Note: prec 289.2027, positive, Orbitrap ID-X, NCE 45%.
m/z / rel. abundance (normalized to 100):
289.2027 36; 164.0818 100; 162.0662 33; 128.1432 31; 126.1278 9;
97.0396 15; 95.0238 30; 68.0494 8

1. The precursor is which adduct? [M+H]+
2. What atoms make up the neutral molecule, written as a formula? C16H24N4O
3. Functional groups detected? amide; piperidine; pyrimidine
4. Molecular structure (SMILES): CCC1(C)CCN(C(=O)c2cnc(C3CC3)nc2N)CC1
